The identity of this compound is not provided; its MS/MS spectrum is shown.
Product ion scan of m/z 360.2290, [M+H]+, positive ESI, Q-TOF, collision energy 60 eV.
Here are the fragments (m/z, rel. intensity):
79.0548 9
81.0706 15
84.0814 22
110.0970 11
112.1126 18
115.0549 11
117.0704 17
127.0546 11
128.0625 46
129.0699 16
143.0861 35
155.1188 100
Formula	C20H29N3O3
Groups	carboxylic acid, tertiary amine, urea, benzene ring, piperidine, pyrrolidine
Smiles	CN1CCCC1CCNC(=O)N1CCC(c2ccccc2C(=O)O)CC1
Name	2-(1-{[2-(1-methylpyrrolidin-2-yl)ethyl]carbamoyl}piperidin-4-yl)benzoic acid
